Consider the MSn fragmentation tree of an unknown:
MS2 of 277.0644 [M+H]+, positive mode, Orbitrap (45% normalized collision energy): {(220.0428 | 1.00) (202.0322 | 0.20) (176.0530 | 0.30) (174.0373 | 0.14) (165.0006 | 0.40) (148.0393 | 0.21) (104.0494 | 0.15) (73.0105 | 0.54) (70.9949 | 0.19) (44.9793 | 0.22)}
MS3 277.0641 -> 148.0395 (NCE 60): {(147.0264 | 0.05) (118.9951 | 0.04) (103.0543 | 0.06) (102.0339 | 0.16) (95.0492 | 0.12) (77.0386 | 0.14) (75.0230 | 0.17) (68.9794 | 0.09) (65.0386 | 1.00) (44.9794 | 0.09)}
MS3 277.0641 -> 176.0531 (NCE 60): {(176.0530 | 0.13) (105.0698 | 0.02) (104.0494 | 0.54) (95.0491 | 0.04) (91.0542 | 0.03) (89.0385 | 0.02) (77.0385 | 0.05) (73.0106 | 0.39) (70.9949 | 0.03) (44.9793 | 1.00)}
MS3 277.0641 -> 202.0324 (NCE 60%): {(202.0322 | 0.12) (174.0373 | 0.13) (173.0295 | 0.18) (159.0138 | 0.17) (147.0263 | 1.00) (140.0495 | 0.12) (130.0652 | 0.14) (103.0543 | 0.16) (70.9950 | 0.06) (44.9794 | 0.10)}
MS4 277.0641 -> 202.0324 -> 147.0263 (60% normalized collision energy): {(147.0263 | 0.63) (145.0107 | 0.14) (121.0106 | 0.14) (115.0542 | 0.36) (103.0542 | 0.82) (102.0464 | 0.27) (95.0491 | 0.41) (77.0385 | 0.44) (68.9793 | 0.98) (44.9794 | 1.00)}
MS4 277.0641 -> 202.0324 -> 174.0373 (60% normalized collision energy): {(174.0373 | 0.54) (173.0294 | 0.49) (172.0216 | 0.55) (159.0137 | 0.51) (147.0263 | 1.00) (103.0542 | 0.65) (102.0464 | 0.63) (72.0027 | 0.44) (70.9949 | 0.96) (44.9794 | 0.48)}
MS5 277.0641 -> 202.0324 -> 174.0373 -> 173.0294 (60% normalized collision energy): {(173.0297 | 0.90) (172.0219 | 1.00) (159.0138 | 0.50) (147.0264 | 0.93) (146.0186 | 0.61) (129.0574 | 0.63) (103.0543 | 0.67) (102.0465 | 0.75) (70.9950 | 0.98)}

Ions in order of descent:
C13H13N2O3S+ -(C3H3NO3)-> C10H10NS+
C13H13N2O3S+ -(C2H5NO2)-> C11H8NOS+ -(C2HNO)-> C9H7S+
C13H13N2O3S+ -(C2H5NO2)-> C11H8NOS+ -(CO)-> C10H8NS+ -(H)-> C10H7NS+
From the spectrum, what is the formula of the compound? C13H12N2O3S. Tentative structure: CNC(=O)c1sc(-c2cccc(C(=O)O)c2)nc1C.
